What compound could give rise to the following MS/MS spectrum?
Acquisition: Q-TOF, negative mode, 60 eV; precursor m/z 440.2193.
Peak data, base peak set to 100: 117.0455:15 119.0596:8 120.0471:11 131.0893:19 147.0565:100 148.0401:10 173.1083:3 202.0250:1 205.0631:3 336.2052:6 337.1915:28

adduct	[M+HCOO]-
formula	C23H29N3O3
groups	amide; urea; benzene ring
smiles	CC1(c2ccccc2)CCCN(C(=O)NCc2cccc(OCC(N)=O)c2)CC1
